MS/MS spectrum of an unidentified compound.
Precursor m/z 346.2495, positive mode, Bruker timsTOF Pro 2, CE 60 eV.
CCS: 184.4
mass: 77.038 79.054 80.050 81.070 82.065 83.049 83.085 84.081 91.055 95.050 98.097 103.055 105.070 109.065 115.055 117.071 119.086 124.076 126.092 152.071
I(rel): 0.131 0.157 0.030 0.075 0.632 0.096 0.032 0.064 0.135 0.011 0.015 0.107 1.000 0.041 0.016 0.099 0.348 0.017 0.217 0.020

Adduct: [M+H]+
Exact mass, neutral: 345.2416
Assign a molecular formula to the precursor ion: C20H32N3O2+
Product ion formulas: 126.092 C7H12NO+; 105.070 C8H9+; 82.065 C5H8N+
State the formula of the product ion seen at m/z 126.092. C7H12NO+
Neutral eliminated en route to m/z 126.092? C13H20N2O
What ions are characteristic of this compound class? 91.055 = benzyl/tropylium; 84.081 = tetrahydropyridinium (piperidine type); 77.038 = phenyl
Formula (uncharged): C20H31N3O2
How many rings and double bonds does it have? 7
Substructures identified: amide; urea; benzene ring; piperidine
Structure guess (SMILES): NC(=O)CC1CCN(C(=O)NC(c2ccccc2C)C(C)(C)C)CC1
